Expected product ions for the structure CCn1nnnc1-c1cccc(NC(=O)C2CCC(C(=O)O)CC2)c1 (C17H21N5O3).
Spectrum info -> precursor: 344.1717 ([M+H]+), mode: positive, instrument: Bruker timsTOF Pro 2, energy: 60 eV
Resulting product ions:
30-100% | 79.055 [C6H7+], 81.070 [C6H9+], 117.045, 119.061
5-30% | 93.057 [C6H7N+], 102.034 [C7H4N+], 145.040, 181.077
CCS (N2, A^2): 191.7
